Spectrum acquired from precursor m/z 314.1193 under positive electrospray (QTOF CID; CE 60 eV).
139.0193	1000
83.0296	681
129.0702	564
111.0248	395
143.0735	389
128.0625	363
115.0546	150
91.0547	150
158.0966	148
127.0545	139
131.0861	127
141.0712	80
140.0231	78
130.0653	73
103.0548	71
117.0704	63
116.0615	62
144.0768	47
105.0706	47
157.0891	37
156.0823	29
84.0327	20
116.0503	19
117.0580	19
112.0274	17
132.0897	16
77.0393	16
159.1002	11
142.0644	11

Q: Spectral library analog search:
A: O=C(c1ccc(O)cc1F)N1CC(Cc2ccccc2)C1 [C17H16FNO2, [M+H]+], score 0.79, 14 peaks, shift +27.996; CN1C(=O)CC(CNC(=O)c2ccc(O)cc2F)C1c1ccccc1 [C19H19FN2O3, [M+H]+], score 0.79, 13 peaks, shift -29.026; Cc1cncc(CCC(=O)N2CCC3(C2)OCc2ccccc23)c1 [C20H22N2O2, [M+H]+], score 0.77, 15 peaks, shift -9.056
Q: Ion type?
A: [M+H]+
Q: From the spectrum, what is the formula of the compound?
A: C18H16FNO3
Q: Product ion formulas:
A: 158.0966 C11H12N+, 139.0193 C7H4FO2+, 129.0702 C10H9+, 128.0625 C10H8+, 115.0546 C9H7+, 111.0248 C6H4FO+, 91.0547 C7H7+, 83.0296 C5H4F+
Q: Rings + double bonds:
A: 11
Q: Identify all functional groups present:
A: amide; phenol; benzene ring; pyrrolidine; aryl fluoride
Q: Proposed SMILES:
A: O=C(c1ccc(F)cc1O)N1CCC2(C1)OCc1ccccc12
